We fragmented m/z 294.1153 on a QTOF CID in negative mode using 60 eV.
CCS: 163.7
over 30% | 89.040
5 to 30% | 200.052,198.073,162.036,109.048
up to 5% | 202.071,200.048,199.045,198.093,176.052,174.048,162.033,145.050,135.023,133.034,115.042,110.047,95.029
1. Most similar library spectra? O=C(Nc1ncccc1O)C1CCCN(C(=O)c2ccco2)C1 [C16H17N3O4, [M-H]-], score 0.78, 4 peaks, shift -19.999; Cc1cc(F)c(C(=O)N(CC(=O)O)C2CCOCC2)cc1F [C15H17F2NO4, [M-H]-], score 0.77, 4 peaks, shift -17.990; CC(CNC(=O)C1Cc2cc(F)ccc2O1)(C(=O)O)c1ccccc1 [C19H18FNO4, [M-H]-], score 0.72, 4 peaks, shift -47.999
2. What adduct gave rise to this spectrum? [M-H]-
3. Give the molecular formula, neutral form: C15H18FNO4
4. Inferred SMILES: C1CN(C(=O)c2cccc(F)c2C)C(COC)(C(=O)O)C1
